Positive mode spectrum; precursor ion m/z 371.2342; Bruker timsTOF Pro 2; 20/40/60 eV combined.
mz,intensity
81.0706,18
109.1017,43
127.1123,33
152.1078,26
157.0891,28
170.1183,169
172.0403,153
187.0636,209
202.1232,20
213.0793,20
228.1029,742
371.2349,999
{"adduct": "[M+H]+", "formula": "C22H30N2O3", "groups": "amide; alcohol; methoxy; benzene ring; indole; pyrrolidine", "smiles": "CCCC1(CO)CCN(C(=O)c2c(C)n(C3CC3)c3ccc(OC)cc23)C1"}
